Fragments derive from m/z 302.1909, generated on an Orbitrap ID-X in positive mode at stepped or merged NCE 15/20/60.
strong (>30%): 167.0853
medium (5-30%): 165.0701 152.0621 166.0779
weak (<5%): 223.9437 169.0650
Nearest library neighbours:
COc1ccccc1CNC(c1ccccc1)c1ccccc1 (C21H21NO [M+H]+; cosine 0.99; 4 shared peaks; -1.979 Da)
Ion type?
[M+H]+
Neutral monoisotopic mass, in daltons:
301.1830
Formulas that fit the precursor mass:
C9H22F3N7O (-0.6 ppm), C22H23N (+1.9 ppm), C14H24F5N (+2.4 ppm), C11H26ClF2N5 (-2.8 ppm); 7 CHNOPSFCl formulas within 5 ppm
From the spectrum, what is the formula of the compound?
C22H23N
Write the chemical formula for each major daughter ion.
167.0853 C13H11+; 166.0779 C13H10+; 165.0701 C13H9+
Enter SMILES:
CC(Cc1ccccc1)NC(c1ccccc1)c1ccccc1
Compound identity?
N-Benzhydryl-alpha-methylphenethylamine
